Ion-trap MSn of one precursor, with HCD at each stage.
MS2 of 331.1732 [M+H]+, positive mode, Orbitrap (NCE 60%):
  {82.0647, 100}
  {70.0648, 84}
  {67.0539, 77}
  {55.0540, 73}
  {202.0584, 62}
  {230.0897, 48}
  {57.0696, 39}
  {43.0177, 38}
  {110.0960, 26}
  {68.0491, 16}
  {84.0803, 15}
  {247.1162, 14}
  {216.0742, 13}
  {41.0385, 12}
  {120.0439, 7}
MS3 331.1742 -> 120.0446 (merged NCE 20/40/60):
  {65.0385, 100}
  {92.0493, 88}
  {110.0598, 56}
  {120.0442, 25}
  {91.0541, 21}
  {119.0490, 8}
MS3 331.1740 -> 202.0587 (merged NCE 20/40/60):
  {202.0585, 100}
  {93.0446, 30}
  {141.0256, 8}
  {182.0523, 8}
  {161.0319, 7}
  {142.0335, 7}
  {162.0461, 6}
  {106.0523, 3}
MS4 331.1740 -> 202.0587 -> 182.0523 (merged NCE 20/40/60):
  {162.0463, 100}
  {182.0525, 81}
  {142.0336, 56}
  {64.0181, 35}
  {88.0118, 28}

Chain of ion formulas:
C15H22F3N4O+ -(C7H15NO)-> C8H7F3N3+ -(FH)-> C8H6F2N3+
FORMULA	C15H21F3N4O
SMILES	Cc1nc(NC2CCN(C3CCOCC3)C2)cc(C(F)(F)F)n1
